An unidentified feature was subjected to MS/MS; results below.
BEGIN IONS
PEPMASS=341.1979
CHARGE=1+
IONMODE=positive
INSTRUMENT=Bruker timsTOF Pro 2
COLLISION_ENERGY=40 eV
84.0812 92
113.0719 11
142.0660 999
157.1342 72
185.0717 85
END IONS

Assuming [M+H]+, what neutral mass results? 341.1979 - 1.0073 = 340.1906 Da.
39 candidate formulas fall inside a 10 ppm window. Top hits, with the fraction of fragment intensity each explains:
C19H24N4O2 +2.1 ppm, 100%
C9H22F2N10O2 +3.2 ppm, 100%
C14H22F2N8 -8.6 ppm, 100%
C15H20N10 +9.9 ppm, 100%
Candidates C19H24N4O2 and C15H20N10 explain the spectrum equally; C19H24N4O2 is correct (+2.1 ppm, RDBE 10).
Peak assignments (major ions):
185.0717 C11H9N2O+, loss of C8H16N2O
157.1342 C8H17N2O+, loss of C11H8N2O
142.0660 C10H8N+, loss of C9H17N3O2
84.0812 C5H10N+, loss of C14H15N3O2; tetrahydropyridinium (piperidine type)
Fragment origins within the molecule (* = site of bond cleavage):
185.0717 *C(=O)NCc1cccc2cccnc12
157.1342 *N1CCC(N(C)C(C)=O)CC1
142.0660 *Cc1cccc2cccnc12
84.0812 *C1CCN(*)CC1
It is 4-(N-methylacetamido)-N-[(quinolin-8-yl)methyl]piperidine-1-carboxamide, C19H24N4O2; SMILES string CC(=O)N(C)C1CCN(C(=O)NCc2cccc3cccnc23)CC1.
